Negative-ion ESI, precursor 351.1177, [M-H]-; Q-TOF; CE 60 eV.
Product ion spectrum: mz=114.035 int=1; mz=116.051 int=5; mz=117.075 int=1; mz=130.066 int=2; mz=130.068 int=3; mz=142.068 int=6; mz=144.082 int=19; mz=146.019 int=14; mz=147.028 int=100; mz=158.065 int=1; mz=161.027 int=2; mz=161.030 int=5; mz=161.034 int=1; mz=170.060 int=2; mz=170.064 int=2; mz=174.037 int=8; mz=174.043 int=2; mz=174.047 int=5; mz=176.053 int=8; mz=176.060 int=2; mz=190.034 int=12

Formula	C20H20N2O2S
Smiles	Cc1ccc(-c2csc(=O)n2CC(=O)Nc2ccc(C)cc2C)cc1
